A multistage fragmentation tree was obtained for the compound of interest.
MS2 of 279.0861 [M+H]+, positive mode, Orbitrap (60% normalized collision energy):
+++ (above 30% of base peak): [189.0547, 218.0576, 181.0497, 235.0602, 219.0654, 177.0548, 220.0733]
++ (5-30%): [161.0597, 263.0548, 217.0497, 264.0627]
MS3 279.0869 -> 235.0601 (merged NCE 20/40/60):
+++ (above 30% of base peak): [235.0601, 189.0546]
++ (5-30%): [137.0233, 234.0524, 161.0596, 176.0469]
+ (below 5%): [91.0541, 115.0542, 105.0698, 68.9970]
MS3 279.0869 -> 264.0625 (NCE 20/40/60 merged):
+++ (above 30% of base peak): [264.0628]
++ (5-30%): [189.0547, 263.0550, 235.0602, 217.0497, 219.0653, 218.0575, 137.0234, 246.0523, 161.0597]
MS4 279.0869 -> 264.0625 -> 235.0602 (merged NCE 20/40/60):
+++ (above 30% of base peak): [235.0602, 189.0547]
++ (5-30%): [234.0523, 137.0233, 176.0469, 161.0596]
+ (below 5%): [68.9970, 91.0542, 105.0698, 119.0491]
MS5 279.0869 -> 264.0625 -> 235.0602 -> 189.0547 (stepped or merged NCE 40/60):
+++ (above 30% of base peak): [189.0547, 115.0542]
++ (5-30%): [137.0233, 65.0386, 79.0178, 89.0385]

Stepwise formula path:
C14H15O6+ -(C2H4O)-> C12H11O5+
C14H15O6+ -(CH3)-> C13H12O6+ -(CHO)-> C12H11O5+ -(CH2O2)-> C11H9O3+
{"formula": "C14H14O6", "class": "Organoheterocyclic compounds > Benzopyrans > 1-benzopyrans", "smiles": "COc1cc(OC)c2c(=O)cc(CCC(=O)O)oc2c1"}
